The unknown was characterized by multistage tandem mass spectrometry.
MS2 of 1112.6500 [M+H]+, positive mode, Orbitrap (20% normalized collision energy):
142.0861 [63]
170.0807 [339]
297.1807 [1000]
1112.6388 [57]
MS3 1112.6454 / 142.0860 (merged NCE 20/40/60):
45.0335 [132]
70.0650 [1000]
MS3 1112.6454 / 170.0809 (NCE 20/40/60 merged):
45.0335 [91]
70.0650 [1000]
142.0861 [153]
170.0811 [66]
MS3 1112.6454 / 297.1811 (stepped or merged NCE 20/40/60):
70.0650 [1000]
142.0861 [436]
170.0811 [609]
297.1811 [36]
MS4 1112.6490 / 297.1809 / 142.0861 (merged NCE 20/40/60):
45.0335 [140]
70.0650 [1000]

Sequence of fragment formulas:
C57H90N7O15+, minus C50H78N6O13 gives C7H12NO2+
C57H90N7O15+, minus C49H78N6O12 gives C8H12NO3+
C57H90N7O15+, minus C42H65N5O11 gives C15H25N2O4+, minus C8H13NO2 gives C7H12NO2+
formula	C57H89N7O15
class	Organic acids and derivatives / Peptidomimetics
name	Didemnin B
smiles	C1CC2C(=O)N(C)C(Cc3ccc(OC)cc3)C(=O)OC(C)C(NC(=O)C(CC(C)C)N(C)C(=O)C3CCCN3C(=O)C(C)O)C(=O)NC(C(C)CC)C(O)CC(=O)OC(C(C)C)C(=O)C(C)C(=O)NC(CC(C)C)C(=O)N2C1
